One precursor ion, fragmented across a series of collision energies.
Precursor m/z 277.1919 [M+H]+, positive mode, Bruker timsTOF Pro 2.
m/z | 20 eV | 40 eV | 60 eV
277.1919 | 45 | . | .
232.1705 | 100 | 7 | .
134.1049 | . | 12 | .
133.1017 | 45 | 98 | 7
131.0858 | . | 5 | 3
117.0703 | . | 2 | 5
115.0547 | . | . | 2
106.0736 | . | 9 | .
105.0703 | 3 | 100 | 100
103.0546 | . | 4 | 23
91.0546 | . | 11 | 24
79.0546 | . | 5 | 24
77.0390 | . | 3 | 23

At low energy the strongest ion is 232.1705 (C15H22NO+), but at high energy 105.0703 (C8H9+) outgrows it.
- What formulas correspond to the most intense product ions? 232.1705 C15H22NO+; 133.1017 C10H13+; 105.0703 C8H9+; 103.0546 C8H7+; 91.0546 C7H7+; 79.0546 C6H7+; 77.0390 C6H5+
- Formula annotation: C16H24N2O2
- What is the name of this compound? (2R,3S)-4-[2-(4-ethylphenyl)ethyl]-2-methylmorpholine-3-carboxamide
- Annotation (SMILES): CCc1ccc(CCN2CCOC(C)C2C(N)=O)cc1
